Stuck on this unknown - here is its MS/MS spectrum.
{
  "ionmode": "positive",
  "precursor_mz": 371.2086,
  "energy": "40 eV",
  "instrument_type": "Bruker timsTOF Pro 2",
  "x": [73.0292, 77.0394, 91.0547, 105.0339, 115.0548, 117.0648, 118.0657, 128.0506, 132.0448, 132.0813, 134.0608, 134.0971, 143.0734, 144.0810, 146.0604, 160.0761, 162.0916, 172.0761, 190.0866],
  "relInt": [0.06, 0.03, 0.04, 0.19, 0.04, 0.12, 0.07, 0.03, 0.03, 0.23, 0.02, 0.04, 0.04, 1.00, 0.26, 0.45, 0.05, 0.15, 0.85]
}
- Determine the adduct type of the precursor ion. [M+H]+
- What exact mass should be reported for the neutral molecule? 370.2005
- Propose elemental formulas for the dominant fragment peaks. 190.0866 C11H12NO2+; 160.0761 C10H10NO+; 146.0604 C9H8NO+; 144.0810 C10H10N+; 132.0813 C9H10N+
- What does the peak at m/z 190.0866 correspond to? C11H12NO2+
- Top-ranked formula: C20H26N4O3
- Notes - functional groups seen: amide; alcohol; aniline nitrogen; benzene ring; morpholine; pyrazole
- Structure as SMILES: O=C(NC1CC(Cn2cccn2)CC1O)c1ccccc1N1CCOCC1
